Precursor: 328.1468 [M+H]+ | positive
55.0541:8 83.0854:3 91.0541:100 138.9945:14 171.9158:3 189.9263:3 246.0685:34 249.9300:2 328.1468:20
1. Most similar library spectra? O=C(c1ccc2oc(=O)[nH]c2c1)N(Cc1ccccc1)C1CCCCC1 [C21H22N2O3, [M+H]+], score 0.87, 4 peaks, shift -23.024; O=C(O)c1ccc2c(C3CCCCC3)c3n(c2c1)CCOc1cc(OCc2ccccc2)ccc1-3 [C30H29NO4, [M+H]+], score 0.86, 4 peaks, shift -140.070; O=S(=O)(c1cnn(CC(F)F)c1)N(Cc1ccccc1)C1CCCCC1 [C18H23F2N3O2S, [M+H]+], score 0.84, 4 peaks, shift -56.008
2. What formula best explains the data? C20H22ClNO
3. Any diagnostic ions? 91.0541 = benzyl/tropylium
4. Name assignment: FPS-ZM1
5. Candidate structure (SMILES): O=C(c1ccc(Cl)cc1)N(Cc1ccccc1)C1CCCCC1
6. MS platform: Orbitrap ID-X
7. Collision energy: stepped or merged NCE 20/30/60
